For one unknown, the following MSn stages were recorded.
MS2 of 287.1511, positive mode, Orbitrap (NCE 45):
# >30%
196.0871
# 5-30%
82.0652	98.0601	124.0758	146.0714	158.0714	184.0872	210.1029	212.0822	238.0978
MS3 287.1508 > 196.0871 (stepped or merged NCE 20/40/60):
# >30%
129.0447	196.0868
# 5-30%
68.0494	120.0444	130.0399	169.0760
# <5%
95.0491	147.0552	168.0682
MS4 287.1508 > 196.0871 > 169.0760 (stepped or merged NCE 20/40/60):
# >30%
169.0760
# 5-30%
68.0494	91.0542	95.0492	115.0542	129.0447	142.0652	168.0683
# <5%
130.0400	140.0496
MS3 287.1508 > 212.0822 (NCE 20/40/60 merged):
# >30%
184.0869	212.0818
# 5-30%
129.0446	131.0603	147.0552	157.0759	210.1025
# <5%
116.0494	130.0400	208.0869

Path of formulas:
C15H19N4O2+ -(C3H9NO2)-> C12H10N3+ -(CHN)-> C11H9N2+
C15H19N4O2+ -(C3H9NO)-> C12H10N3O+
adduct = [M+H]+
formula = C15H18N4O2
smiles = CNC(=O)CC1CN(c2ncc3ccccc3n2)CC1O
